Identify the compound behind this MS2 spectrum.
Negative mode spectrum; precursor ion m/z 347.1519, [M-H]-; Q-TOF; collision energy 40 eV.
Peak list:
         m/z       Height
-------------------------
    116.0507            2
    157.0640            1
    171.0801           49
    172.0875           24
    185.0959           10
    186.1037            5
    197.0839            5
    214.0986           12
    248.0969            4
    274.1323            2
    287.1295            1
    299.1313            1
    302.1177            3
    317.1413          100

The [M-H]- assignment implies a neutral mass of 347.1519 + 1.0073 = 348.1592 Da.
10 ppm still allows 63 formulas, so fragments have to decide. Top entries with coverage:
C20H20N4O2 +1.6 ppm, 100%
C17H21FN4O3 -1.7 ppm, 100%
C10H18F2N10O2 +2.7 ppm, 100%
Tie-break: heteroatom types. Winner C20H20N4O2 (+1.6 ppm, RDBE 13); runner-up C17H21FN4O3 needs more element kinds.
Can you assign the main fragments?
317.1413 C19H17N4O-, loss of formaldehyde (CH2O)
197.0839 C11H9N4-, loss of C9H10O2
172.0875 C10H10N3-, loss of C10H9NO2
Record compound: 4-(5-ethyl-1H-1,2,4-triazol-3-yl)-N-(3-phenyloxetan-3-yl)benzamide [C20H20N4O2] CCc1nc(-c2ccc(C(=O)NC3(c4ccccc4)COC3)cc2)n[nH]1
